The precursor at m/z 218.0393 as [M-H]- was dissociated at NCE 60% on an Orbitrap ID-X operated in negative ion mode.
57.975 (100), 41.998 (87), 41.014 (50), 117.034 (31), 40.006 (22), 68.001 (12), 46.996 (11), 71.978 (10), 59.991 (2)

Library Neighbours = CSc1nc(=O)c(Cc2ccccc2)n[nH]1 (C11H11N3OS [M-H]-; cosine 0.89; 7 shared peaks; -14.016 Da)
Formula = C10H9N3OS
Smiles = CSc1nc(=O)c(-c2ccccc2)n[nH]1
